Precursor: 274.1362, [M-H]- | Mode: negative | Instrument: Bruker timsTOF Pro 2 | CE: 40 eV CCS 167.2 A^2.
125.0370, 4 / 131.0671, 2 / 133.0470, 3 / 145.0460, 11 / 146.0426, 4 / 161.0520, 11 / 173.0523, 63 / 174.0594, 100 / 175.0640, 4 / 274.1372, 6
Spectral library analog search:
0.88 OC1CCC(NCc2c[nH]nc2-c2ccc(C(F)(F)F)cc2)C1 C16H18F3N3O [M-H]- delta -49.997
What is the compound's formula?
C15H18FN3O
Which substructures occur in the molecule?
secondary amine; benzene ring; pyrazole; aryl fluoride
Translate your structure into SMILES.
Fc1ccc(-c2n[nH]cc2CNC2CCCOC2)cc1
